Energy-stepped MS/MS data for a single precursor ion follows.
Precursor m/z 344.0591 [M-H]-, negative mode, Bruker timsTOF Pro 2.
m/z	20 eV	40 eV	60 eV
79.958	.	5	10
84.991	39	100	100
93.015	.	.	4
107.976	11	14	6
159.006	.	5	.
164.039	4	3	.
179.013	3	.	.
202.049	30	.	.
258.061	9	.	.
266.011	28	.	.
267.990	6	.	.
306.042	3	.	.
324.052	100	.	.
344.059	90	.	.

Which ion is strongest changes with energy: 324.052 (C12H13F3NO4S-) at the low end, 84.991 (CF3O-) at the high end.
FORMULA: C12H15F4NO4S
SMILES: C(O)(CC)CCNS(=O)(=O)c1c(F)cccc1OC(F)(F)F
